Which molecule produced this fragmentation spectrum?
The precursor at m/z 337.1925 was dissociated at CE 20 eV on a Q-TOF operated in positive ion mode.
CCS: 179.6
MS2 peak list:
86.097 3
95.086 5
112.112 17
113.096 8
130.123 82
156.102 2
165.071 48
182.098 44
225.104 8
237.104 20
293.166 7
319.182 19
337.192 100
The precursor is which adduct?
[M+H]+
How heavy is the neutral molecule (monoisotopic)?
336.1849
Fragment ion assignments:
319.182 C18H24FN2O2+, 237.104 C12H14FN2O2+, 225.104 C11H14FN2O2+, 182.098 C10H13FNO+, 165.071 C10H10FO+, 130.123 C7H16NO+, 113.096 C7H13O+, 112.112 C7H14N+
Label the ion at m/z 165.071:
C10H10FO+
Losses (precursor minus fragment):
H2O (water) to 319.182
Which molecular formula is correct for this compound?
C18H25FN2O3
Q: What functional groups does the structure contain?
urea; benzene ring; aryl fluoride
What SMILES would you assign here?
CC1CC(CNC(=O)NCc2cccc(OC3CC3)c2F)C(C)O1
